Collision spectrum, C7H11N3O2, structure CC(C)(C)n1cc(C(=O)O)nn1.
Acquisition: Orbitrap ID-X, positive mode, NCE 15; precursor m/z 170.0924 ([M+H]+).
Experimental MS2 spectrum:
S [30-100%] | 114.0294 [C3H4N3O2+]
M [5-30%] | 57.0696 [C4H9+] / 68.9968
